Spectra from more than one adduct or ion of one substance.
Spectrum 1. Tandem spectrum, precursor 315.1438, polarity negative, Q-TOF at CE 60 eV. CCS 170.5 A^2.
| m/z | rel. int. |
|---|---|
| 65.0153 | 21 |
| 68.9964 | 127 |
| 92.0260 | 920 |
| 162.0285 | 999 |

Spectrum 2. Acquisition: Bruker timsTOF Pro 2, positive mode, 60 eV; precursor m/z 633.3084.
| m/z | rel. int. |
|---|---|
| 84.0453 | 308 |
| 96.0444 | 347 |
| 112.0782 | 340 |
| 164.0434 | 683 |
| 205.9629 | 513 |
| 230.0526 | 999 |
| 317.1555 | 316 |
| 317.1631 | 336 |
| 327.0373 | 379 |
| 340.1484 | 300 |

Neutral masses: 316.1511 from 315.1438 as [M-H]-, 316.1506 from 633.3084 as [2M+H]+.
Predicted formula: C14H19F3N4O. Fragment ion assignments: from the [M-H]- precursor, 162.0285 C5H3F3N3-; 92.0260 C4H2N3-; 68.9964 CF3-. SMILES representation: CC(C)(C)C1NC(=O)CCC1Nc1nccc(C(F)(F)F)n1. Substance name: (5R,6S)-6-tert-butyl-5-{[4-(trifluoromethyl)pyrimidin-2-yl]amino}piperidin-2-one.
